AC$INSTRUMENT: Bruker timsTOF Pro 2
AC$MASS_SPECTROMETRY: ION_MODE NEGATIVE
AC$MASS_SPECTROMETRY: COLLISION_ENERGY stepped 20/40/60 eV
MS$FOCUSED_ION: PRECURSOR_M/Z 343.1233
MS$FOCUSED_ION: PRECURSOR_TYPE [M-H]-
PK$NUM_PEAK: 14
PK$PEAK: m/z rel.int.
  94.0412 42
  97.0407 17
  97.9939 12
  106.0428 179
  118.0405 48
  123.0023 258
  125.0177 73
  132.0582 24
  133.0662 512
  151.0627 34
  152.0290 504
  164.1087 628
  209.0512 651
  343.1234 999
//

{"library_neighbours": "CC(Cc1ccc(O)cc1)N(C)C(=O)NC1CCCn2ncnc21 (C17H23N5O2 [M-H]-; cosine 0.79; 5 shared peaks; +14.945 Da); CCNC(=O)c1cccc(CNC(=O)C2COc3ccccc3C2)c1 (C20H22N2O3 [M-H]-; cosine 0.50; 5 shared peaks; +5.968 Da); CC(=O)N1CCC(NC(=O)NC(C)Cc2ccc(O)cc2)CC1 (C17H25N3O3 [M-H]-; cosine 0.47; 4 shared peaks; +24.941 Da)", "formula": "C17H20N4O2S", "fragments": "209.0512 C8H9N4OS-, 164.1087 C10H14NO-, 152.0290 C6H6N3S-, 133.0662 C9H9O-, 123.0023 C5H3N2S-", "smiles": "CC(Cc1ccc(O)cc1)N(C)C(=O)NCc1cn2ccsc2n1", "name": "1-[1-(4-hydroxyphenyl)propan-2-yl]-3-({imidazo[2,1-b][1,3]thiazol-6-yl}methyl)-1-methylurea"}
